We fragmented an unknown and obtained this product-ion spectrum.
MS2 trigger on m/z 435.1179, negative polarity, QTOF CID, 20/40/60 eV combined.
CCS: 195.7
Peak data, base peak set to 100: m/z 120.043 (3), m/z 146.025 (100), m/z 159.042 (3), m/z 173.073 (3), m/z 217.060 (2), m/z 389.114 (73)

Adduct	[M+HCOO]-
Formula	C20H17F3N2O3
Smiles	O=C(CCN1C(=O)c2ccccc2C1=O)NCCc1ccc(C(F)(F)F)cc1
Name	3-(1,3-dioxo-2,3-dihydro-1H-isoindol-2-yl)-N-{2-[4-(trifluoromethyl)phenyl]ethyl}propanamide
